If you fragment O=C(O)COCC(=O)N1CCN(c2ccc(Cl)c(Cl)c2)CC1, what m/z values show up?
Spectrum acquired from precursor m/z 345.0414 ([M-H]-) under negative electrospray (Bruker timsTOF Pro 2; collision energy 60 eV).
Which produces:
# over 30%
185.990 [C8H6Cl2N-] 159.973 [C6H4Cl2N-] 71.013 [C3H3O2-] 114.055 [C5H8NO2-] 72.992 [C2HO3-]
# 5 to 30%
231.994
# up to 5%
245.020
